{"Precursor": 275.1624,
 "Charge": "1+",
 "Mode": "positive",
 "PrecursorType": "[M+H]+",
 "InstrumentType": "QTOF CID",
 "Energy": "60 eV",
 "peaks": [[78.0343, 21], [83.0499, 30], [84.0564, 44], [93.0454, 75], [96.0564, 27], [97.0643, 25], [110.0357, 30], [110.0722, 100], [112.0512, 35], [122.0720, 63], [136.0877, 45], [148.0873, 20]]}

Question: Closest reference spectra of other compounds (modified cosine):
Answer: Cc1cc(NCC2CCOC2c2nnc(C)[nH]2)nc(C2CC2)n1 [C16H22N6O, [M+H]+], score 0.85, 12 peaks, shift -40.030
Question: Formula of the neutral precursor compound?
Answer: C13H18N6O
Question: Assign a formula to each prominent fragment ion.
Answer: 136.0877 C7H10N3+, 122.0720 C6H8N3+, 112.0512 C4H6N3O+, 110.0722 C5H8N3+, 110.0357 C4H4N3O+, 93.0454 C5H5N2+, 84.0564 C3H6N3+, 83.0499 C5H7O+
Question: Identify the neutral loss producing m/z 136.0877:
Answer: C6H9N3O
Question: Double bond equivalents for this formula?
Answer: 8
Question: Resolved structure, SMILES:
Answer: Cc1nccc(NCC2CCOC2c2nnc(C)[nH]2)n1
